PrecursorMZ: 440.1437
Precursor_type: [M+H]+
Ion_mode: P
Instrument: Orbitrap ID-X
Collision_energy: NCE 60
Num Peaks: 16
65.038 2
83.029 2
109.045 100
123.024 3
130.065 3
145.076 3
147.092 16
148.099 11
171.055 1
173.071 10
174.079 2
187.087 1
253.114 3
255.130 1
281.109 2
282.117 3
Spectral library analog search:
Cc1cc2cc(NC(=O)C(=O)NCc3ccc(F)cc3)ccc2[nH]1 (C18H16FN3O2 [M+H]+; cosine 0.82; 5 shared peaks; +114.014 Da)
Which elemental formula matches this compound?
C23H22FN3O3S
Proposed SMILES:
O=C(NCc1ccc(F)cc1)Nc1ccc2c(c1)N(S(=O)(=O)c1ccccc1)CCC2
